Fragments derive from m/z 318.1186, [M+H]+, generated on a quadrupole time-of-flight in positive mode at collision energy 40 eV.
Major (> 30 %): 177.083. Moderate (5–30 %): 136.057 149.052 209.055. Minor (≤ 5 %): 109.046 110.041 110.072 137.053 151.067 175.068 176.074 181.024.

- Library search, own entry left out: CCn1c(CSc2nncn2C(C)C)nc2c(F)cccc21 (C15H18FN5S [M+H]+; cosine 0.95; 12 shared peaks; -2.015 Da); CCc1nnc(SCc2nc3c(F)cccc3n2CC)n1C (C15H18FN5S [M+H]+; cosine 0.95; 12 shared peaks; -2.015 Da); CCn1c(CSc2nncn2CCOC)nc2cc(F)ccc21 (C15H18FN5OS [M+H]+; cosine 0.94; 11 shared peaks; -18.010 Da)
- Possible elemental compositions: C15H16FN5S (+0.9 ppm), C12H17F2N5OS (-2.7 ppm), C15H13F2N5O (+7.9 ppm); 47 CHNOPSFCl formulas within 10 ppm
- Write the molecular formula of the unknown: C15H16FN5S
- What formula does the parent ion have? C15H17FN5S+
- Product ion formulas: 209.055 C10H10FN2S+, 177.083 C10H10FN2+, 175.068 C10H8FN2+, 149.052 C8H6FN2+, 109.046 C7H6F+
- Give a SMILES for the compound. CCn1c(CSc2nncn2C2CC2)nc2cc(F)ccc21
